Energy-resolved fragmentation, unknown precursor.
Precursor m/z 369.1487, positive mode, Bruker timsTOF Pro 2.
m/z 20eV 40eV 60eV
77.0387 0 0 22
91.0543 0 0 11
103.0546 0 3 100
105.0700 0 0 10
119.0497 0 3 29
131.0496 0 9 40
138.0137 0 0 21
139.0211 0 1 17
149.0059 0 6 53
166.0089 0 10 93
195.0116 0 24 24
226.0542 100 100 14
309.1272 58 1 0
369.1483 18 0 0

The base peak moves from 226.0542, C10H12NO3S+, at the lowest energy to 103.0546, C8H7+, at the highest.
adduct	[M+H]+
fragments	309.1272 C15H21N2O3S+, 226.0542 C10H12NO3S+, 195.0116 C9H7O3S+, 166.0089 C8H6O2S+, 149.0059 C8H5OS+, 139.0211 C7H7OS+, 138.0137 C7H6OS+, 131.0496 C9H7O+
formula	C17H24N2O5S
name	1-[3,4-dimethyl-5-(methylsulfamoyl)benzoyl]piperidin-4-yl acetate
smiles	CNS(=O)(=O)c1cc(C(=O)N2CCC(OC(C)=O)CC2)cc(C)c1C
